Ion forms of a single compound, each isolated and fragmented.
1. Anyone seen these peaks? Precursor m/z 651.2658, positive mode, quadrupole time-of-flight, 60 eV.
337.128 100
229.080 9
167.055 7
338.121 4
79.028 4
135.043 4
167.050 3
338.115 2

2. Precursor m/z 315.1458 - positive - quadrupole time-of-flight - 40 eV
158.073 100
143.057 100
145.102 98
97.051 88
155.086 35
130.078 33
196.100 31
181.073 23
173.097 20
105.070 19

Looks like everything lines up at 314.1383 from 651.2658 as [2M+Na]+, 314.1385 from 315.1458 as [M+H]+ neutral.
1. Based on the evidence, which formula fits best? C16H18N4O3
2. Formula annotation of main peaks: from the [2M+Na]+ precursor, 337.128 C16H18N4NaO3+
3. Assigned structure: Cc1ccc(C2CC2C(=O)Nc2ncn(CC(=O)O)n2)cc1C
